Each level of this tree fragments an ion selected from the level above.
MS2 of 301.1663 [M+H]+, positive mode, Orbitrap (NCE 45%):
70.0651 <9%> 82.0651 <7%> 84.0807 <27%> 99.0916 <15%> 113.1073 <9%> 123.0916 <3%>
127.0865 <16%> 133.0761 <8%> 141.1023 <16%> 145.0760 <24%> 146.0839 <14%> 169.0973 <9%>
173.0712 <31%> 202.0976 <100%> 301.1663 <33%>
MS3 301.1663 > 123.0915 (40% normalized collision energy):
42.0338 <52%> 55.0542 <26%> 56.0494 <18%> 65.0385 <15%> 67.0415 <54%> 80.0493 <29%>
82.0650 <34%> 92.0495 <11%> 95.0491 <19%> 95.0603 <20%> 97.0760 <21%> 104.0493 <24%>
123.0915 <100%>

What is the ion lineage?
C16H21N4O2+ -(C9H10N2O2)-> C7H11N2+
Composition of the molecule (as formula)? C16H20N4O2
Identify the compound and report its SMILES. Cc1nc2ccccc2n1CC(=O)N1CC(=O)NCC1(C)C
